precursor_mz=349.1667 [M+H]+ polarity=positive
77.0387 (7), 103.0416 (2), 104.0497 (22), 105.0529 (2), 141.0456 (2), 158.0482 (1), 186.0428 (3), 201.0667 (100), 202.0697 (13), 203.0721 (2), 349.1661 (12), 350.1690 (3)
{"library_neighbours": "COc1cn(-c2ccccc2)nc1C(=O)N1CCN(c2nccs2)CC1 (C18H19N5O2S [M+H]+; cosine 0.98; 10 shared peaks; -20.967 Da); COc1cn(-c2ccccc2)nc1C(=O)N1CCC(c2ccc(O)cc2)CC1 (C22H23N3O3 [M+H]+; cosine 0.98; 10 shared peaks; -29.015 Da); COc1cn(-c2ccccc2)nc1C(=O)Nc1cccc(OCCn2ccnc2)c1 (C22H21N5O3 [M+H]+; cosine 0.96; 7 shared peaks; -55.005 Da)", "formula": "C20H20N4O2", "smiles": "COc1cn(-c2ccccc2)nc1C(=O)N(Cc1ccccn1)C1CC1", "instrument": "Bruker timsTOF Pro 2", "collision_energy": "stepped 20/40/60 eV", "ccs": "186.7"}
